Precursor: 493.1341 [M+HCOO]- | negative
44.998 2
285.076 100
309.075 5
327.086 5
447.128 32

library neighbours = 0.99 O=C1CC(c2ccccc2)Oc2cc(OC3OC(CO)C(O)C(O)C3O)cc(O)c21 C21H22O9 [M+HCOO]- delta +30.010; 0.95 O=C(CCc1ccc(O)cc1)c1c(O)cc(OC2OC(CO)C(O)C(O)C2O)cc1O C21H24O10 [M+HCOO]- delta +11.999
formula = C22H24O10
fragments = 447.128 C22H23O10-; 309.075 C18H13O5-; 285.076 C16H13O5-
class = Flavonoids / Flavonoid glycosides
np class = Shikimates and Phenylpropanoids > Flavonoids
smiles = COc1ccc(C2CC(=O)c3c(O)cc(OC4OC(CO)C(O)C(O)C4O)cc3O2)cc1
name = Isosakuranin
reported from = Prunus verecunda, Prunus leveilleana, Prunus serrulata and 1 more
instrument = Orbitrap ID-X
collision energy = NCE 20%
